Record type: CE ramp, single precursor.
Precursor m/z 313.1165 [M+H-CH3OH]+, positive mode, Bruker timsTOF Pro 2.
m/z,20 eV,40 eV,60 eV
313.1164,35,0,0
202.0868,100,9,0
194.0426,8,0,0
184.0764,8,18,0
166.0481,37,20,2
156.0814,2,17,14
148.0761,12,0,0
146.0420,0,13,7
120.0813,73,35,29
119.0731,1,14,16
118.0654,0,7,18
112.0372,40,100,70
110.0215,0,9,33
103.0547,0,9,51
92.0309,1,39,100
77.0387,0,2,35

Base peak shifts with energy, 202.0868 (C12H12NO2+) first, then 92.0309 (C3H4F2N+) at the top of the ramp.
1. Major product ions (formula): 202.0868 C12H12NO2+, 166.0481 C6H7F3NO+, 148.0761 C9H10NO+, 120.0813 C8H10N+, 119.0731 C8H9N+, 118.0654 C8H8N+, 112.0372 C3H5F3N+, 110.0215 C3H3F3N+
2. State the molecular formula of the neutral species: C16H19F3N2O3
3. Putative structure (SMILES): COC(C)c1cccc(NC(=O)C2CC(=O)N(CC(F)(F)F)C2)c1
